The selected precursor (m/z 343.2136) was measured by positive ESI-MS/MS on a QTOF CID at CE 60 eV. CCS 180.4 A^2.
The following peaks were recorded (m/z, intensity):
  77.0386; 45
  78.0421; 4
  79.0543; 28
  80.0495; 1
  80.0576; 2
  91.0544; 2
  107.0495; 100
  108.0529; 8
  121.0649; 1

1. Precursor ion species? [M+H]+
2. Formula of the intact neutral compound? C19H26N4O2
3. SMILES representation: COC1CN(Cc2ccccc2OC2CCCC2)CC1c1c[nH]nn1
